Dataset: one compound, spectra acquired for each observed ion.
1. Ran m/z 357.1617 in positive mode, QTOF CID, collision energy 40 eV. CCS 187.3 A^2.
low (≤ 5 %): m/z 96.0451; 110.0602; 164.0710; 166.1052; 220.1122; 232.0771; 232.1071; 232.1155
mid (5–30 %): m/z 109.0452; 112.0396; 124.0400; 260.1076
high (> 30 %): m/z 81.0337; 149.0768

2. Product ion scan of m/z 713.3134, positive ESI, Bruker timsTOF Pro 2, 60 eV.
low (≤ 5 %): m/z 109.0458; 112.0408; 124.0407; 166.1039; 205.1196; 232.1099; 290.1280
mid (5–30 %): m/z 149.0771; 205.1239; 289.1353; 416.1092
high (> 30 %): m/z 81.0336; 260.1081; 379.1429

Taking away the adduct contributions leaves 356.1544 from 357.1617 as [M+H]+; 356.1531 from 713.3134 as [2M+H]+.
{"formula": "C20H21FN2O3", "fragments": "from the [M+H]+ precursor, 260.1076 C15H15FNO2+; 149.0768 C10H10F+; 112.0396 C5H6NO2+; 109.0452 C7H6F+; 81.0337 C5H5O+", "smiles": "O=C1CC(C(=O)N2CCC(c3ccc(F)cc3)C2)CN1Cc1ccco1"}
